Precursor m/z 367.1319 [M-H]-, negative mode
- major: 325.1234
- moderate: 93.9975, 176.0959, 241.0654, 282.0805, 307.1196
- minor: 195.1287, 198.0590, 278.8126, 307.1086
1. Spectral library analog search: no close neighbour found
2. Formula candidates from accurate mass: C17H24N2O5S (-3.8 ppm), C8H20F4N8O2S (+7.0 ppm), C12H25ClF4N4S (-8.9 ppm), C12H25Cl2F3N4O (+9.3 ppm); 100 CHNOPSFCl formulas within 10 ppm
3. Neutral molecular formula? C17H24N2O5S
4. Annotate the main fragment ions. 307.1086 C15H19N2O3S-; 198.0590 C9H12NO2S-; 93.9975 CH4NO2S-
5. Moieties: ester; amide; sulfonamide; benzene ring; piperidine
6. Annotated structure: c1(C)c(C)cc(C(=O)N2CCC(OC(C)=O)CC2)cc1S(=O)(=O)NC
7. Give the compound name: 1-[3,4-dimethyl-5-(methylsulfamoyl)benzoyl]piperidin-4-yl acetate
8. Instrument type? Bruker timsTOF Pro 2
9. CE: 40 eV
10. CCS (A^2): 199.4
